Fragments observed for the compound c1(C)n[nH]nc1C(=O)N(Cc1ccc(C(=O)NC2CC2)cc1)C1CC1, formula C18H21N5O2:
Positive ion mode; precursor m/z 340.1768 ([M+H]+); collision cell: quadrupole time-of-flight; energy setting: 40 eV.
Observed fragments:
peaks <- data.frame(MZ = c(90.047, 110.036, 118.042, 127.055, 128.062, 129.070, 131.073, 144.081, 145.089, 146.097, 174.092),
  rel = c(17, 14, 59, 14, 37, 100, 32, 17, 48, 63, 32),
  label = c("C7H6+", "C4H4N3O+", NA, "C10H7+", "C10H8+", "C10H9+", "C9H9N+", "C10H10N+", "C10H11N+", "C10H12N+", "C11H12NO+"))
